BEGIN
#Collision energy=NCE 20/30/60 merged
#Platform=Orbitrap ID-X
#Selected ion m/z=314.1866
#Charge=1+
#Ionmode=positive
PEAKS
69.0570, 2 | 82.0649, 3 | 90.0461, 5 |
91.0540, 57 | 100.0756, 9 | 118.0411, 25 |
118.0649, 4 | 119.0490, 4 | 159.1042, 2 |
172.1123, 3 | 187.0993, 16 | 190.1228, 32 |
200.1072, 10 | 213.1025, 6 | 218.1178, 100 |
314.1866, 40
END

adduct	[M+H]+
neutral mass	313.1790
diagnostic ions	91.0540 = benzyl/tropylium
formula	C18H23N3O2
rdbe	9
smiles	Cc1cc(C)n(Cc2ccc(C(=O)N3CCC(CO)C3)cc2)n1
